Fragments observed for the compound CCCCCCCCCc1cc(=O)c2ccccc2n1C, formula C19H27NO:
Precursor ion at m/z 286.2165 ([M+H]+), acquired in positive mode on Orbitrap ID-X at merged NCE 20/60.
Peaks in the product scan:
286.2169   100 <C19H28NO+> | 173.0839   54 <C11H11NO+> | 186.0918   14 <C12H12NO+> | 132.0571   5 | 158.0602   5 <C10H8NO+> | 159.0681   2 <C10H9NO+>
